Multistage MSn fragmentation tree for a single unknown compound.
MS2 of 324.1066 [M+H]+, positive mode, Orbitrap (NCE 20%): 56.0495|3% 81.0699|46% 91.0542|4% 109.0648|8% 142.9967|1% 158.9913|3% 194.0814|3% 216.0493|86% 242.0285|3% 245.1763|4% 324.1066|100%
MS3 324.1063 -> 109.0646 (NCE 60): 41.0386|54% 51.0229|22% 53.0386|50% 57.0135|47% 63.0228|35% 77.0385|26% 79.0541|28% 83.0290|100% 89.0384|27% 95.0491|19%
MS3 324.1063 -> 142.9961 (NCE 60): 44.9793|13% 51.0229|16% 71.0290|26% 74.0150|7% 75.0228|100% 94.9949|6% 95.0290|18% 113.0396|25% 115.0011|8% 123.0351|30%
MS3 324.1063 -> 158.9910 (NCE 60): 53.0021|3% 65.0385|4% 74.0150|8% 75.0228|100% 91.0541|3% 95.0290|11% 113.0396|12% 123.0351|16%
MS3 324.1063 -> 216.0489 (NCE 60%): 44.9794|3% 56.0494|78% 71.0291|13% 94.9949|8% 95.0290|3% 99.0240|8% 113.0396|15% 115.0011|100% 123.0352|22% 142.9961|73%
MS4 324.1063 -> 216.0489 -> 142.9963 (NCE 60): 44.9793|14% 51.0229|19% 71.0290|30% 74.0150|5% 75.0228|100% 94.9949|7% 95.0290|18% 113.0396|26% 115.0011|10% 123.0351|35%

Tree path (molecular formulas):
C16H19FNO3S+ -(C9H10FNO2S)-> C7H9O+
C16H19FNO3S+ -(C10H15NO2)-> C6H4FOS+
C16H19FNO3S+ -(C10H15NO)-> C6H4FO2S+
C16H19FNO3S+ -(C7H8O)-> C9H11FNO2S+ -(C3H7NO)-> C6H4FOS+
{"formula": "C16H18FNO3S", "smiles": "O=C(C1CC=CCC1)N1CC(S(=O)(=O)c2ccc(F)cc2)C1"}
